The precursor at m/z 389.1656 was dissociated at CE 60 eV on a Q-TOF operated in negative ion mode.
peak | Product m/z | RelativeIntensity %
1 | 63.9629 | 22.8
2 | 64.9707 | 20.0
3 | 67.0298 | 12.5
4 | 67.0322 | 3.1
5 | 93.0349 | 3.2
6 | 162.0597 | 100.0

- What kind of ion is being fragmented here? [M-H]-
- Anyone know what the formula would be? C19H26N4O3S
- What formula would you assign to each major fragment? 162.0597 C6H12NO2S-, 67.0298 C3H3N2-, 64.9707 HO2S-, 63.9629 O2S-
- The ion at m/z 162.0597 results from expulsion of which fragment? C13H13N3O
- Which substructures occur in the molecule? amide, sulfonamide, benzene ring, imidazole
- Resolved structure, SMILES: O=C(NCCCn1ccnc1)c1cccc(S(=O)(=O)N2CCCCCC2)c1
- Library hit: 3-(azepane-1-sulfonyl)-N-[3-(1H-imidazol-1-yl)propyl]benzamide
